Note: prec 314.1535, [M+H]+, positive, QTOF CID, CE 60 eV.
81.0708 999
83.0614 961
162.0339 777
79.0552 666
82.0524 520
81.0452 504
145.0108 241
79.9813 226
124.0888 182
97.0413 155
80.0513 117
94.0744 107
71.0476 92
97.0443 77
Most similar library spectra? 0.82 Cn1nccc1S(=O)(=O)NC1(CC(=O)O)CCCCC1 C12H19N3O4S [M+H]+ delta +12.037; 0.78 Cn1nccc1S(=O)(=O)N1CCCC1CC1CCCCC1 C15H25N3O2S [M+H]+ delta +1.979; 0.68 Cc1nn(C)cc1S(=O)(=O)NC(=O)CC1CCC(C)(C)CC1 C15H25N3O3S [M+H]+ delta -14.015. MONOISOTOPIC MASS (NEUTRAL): 313.1460. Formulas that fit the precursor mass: C14H23N3O3S (+0.7 ppm), C9H24ClN7OS (+3.4 ppm), C19H20FNO2 (-5.1 ppm); 33 CHNOPSFCl formulas within 10 ppm. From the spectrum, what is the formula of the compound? C14H23N3O3S. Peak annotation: 83.0614 C4H7N2+, 82.0524 C4H6N2+, 81.0708 C6H9+, 81.0452 C4H5N2+, 79.9813 H2NO2S+, 79.0552 C6H7+, 71.0476 C4H7O+. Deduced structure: Cn1nccc1S(=O)(=O)NC1CCOC2(CCCCC2)C1.
